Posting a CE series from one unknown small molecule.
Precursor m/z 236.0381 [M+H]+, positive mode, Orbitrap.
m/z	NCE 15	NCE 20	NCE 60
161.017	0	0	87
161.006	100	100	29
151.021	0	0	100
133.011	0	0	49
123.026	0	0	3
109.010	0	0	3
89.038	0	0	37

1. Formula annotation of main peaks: 161.006 C9H5OS+, 133.011 C8H5S+
2. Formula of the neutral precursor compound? C11H9NO3S
3. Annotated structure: O=C(O)CNC(=O)c1ccc2sccc2c1
